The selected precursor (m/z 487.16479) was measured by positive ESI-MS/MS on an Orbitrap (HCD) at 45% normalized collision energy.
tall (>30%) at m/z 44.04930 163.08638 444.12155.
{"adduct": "[M+H]+", "neutral_mass": "486.1571", "formula": "C26H23ClN6O2", "fragments": "444.12155 C24H19ClN5O2+; 44.04930 C2H6N+", "class": "Benzenoids > Benzene and substituted derivatives > Anilides", "smiles": "O=C(Nc1ccc(C2=NCCN2)cc1)c1ccc(C(=O)Nc2ccc(C3=NCCN3)cc2)c(Cl)c1", "name": "Wander"}
